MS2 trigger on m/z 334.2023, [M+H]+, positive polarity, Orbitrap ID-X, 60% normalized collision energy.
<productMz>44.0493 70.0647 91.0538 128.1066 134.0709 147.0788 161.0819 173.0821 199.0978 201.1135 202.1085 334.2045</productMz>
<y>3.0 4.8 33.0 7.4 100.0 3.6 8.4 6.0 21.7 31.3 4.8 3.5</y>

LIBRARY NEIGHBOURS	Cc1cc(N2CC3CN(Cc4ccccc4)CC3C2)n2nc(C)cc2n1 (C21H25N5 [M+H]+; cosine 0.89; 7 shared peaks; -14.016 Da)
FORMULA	C20H23N5
DIAGNOSTIC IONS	91.0538 = benzyl/tropylium; 70.0647 = pyrrolinium (proline/pyrrolidine immonium)
SMILES	Cc1cc2ncnc(N3CC4CN(Cc5ccccc5)CC4C3)c2[nH]1
